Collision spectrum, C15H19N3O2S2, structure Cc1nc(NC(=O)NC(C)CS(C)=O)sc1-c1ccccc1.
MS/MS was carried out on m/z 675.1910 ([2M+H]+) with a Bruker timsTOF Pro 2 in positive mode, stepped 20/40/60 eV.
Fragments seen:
<mz>122.064 170.026 217.043</mz>
<intensity>100.0 39.2 48.2</intensity>
<ion>"C4H12NOS+" "" "C11H9N2OS+"</ion>
